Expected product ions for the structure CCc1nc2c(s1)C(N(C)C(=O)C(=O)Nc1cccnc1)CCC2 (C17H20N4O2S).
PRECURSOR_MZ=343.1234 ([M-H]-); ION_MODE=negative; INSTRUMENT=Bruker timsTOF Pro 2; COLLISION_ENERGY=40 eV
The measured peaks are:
70.997 | 93%;
93.046 | 92%;
119.026 | 42%;
126.039 | 100%;
195.096 | 58%;
343.119 | 2%
Collision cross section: 188.4
